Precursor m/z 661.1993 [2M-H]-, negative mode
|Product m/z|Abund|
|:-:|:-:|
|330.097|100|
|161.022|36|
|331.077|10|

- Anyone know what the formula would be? C15H16F3NO4
- Which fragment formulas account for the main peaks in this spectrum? 161.022 C7H4F3O-
- Determine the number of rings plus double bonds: 7
- Suggested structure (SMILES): CC(Oc1ccccc1C(F)(F)F)C(=O)N1CCC(C(=O)O)C1
- Which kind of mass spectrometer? Bruker timsTOF Pro 2
- Which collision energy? 20/40/60 eV combined
- Collision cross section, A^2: 238.7
